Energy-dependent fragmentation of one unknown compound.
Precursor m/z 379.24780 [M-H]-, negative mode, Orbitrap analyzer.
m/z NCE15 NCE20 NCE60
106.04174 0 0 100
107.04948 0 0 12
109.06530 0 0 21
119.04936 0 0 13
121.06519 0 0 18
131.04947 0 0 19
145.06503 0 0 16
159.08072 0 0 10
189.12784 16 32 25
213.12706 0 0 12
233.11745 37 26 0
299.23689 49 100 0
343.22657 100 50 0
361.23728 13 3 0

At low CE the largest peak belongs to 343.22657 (C22H31O3-); by high CE, 106.04174 (C7H6O-) is largest.
Label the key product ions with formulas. 361.23728 C22H33O4-; 343.22657 C22H31O3-; 299.23689 C21H31O-; 233.11745 C14H17O3-; 213.12706 C15H17O-; 189.12784 C13H17O-; 159.08072 C11H11O-; 145.06503 C10H9O-. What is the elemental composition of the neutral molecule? C22H36O5. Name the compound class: Fatty acids and conjugates. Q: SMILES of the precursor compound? CCCCC(C)CC(O)C=CC1C(O)CC(=O)C1CCCCC=CC(=O)O. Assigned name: Limaprost.
